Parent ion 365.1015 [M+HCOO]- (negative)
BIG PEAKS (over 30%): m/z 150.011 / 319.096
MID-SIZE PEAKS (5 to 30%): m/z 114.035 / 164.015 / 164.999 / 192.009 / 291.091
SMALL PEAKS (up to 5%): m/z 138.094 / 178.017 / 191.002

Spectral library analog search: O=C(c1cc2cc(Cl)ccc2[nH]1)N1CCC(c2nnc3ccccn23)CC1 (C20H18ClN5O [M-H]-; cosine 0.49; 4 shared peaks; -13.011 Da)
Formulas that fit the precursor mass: C12H21Cl2F3N2 (-0.3 ppm), C14H21ClO6 (+2.0 ppm), C15H17ClN4O2 (-2.2 ppm), C13H21O7P (+2.5 ppm), C20H16O4 (-4.9 ppm); 69 CHNOPSFCl formulas within 10 ppm
Deduce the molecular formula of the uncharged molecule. C15H17ClN4O2
Give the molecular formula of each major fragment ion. 319.096 C15H16ClN4O2-, 191.002 C9H4ClN2O-
What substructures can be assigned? amide, benzene ring, aryl chloride
Top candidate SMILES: CCC1(NC(=O)c2cn(-c3ccc(Cl)cc3)nn2)CCOC1
What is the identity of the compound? 1-(4-chlorophenyl)-N-(3-ethyloxolan-3-yl)-1H-1,2,3-triazole-4-carboxamide
Instrument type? Bruker timsTOF Pro 2
Energy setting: 20/40/60 eV combined
CCS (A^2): 185.6
